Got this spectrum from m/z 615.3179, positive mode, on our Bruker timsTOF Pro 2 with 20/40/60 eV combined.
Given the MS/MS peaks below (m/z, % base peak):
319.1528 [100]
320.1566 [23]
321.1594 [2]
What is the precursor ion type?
[2M+Na]+
Based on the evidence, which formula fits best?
C17H20N4O
Ion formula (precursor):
C34H40N8NaO2+
Identify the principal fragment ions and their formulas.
319.1528 C17H20N4NaO+
